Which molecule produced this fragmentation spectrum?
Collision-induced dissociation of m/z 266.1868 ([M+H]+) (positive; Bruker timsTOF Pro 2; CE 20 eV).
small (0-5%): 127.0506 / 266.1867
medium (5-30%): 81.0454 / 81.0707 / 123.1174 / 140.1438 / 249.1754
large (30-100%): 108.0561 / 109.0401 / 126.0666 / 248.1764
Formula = C14H23N3O2
Smiles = CC(CO)(NC(=O)Cc1ccn[nH]1)C1CCCCC1
